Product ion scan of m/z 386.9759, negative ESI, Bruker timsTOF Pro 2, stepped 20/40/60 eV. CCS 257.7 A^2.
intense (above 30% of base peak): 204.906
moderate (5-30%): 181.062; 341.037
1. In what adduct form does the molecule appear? [M-H]-
2. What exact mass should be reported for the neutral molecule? 387.9825
3. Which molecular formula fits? C14H14BrClN2O4
4. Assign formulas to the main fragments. 204.906 C6H3BrClO-; 181.062 C8H9N2O3-
5. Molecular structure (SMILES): c1(OC(C)C(=O)NC2CCC(=O)NC2=O)ccc(Cl)cc1Br
